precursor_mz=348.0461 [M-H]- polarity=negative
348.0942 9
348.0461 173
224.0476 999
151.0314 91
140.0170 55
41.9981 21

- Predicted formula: C17H16ClNO3S
- Main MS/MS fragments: 224.0476 C11H11ClNO2-, 151.0314 C9H8Cl-, 140.0170 C6H6NOS-
- What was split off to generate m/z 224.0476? C6H4OS
- Which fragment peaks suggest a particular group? 41.9981 = cyanate
- What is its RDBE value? 10
- Translate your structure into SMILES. O=C(O)C1CN(C(=O)Cc2ccsc2)CC1c1ccc(Cl)cc1
- Instrument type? Orbitrap ID-X
- Collision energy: NCE 20
